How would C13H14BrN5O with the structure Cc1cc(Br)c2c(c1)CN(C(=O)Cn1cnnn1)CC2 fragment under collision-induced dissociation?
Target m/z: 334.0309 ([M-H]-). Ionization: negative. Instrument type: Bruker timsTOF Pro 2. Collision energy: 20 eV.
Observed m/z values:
306.025 100
291.011 3
279.014 26
264.010 2
264.002 7 C12H11BrNO-
252.003 4 C11H11BrNO-
235.973 3 C10H7BrNO-
224.008 47 C10H11BrN-
223.000 3 C10H10BrN-
172.076 4 C11H10NO-
82.018 3
78.919 46 Br-
Collision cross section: 173.1
